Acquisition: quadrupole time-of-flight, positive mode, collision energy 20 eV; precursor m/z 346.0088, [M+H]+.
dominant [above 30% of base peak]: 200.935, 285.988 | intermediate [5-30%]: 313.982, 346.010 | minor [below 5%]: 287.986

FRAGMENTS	313.982 C12H10BrFNO3+; 285.988 C11H10BrFNO2+; 200.935 C7H3BrFO+
FORMULA	C13H13BrFNO4
RDBE	7
SMILES	Fc1ccc(Br)cc1C(=O)N1CC(O)CC1C(=O)OC
